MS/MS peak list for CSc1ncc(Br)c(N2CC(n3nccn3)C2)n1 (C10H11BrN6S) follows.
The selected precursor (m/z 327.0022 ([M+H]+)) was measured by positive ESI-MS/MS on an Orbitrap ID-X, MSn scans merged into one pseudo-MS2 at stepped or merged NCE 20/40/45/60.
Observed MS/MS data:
strong (>30%): 202.9273 327.0022
medium (5-30%): 129.9286 131.9442 178.0434 231.9540 243.9540 257.9695
